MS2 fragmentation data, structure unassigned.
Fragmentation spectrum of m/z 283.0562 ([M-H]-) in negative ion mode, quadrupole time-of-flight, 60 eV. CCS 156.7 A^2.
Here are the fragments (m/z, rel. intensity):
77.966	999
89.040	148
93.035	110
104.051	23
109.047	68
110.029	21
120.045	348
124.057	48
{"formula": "C12H13FN2O3S", "smiles": "Fc1cccc(C)c1S(=O)(=O)NCCc1cnoc1"}
